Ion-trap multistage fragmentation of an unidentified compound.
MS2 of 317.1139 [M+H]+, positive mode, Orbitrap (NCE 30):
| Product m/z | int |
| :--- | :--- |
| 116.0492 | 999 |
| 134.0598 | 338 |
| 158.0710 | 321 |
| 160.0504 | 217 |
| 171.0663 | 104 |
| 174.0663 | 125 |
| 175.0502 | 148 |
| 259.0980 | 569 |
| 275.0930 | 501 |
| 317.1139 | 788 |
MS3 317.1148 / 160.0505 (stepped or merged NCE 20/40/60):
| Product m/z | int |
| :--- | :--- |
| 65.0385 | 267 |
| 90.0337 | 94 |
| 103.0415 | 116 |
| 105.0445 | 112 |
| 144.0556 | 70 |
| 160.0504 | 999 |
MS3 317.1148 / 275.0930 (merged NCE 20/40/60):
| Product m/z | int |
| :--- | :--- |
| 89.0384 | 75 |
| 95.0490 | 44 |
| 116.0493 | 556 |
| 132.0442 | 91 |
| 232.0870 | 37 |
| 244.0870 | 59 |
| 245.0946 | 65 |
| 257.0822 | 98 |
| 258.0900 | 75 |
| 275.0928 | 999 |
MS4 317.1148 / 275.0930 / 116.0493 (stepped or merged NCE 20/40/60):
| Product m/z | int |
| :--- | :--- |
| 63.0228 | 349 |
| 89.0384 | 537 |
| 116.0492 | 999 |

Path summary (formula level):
C17H13N6O+, minus CH2N2 gives C16H11N4O+, minus C8H5N3O gives C8H6N+
Formula	C17H12N6O
Smiles	N#Cc1ccccc1Cn1c(-c2nonc2N)nc2ccccc21
